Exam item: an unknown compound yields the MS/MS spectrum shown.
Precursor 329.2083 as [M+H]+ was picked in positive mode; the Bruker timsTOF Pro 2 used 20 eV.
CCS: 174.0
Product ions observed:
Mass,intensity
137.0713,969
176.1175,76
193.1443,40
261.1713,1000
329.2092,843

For [M+H]+ the neutral molecule weighs 329.2083 - 1.0073 = 328.2010.
Taking C17H24N6O from the 26 candidates at 10 ppm (-0.4 ppm error, RDBE 9).
My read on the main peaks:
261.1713 C14H21N4O+, loss of C3H4N2
193.1443 C10H17N4+, loss of C7H8N2O
176.1175 C10H14N3+, loss of C7H11N3O
137.0713 C7H9N2O+, loss of C10H16N4
Possible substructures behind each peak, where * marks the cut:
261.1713 *CCCC(=O)N1CCC(Nc2ccc(C)nn2)CC1
193.1443 *N1CCC(Nc2ccc(C)nn2)CC1
176.1175 *CCC(CC*)Nc1ccc(C)nn1
137.0713 *C(=O)CCCn1cccn1
Pretty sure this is 1-{4-[(6-methylpyridazin-3-yl)amino]piperidin-1-yl}-4-(1H-pyrazol-1-yl)butan-1-one, C17H24N6O, SMILES Cc1ccc(NC2CCN(C(=O)CCCn3cccn3)CC2)nn1.
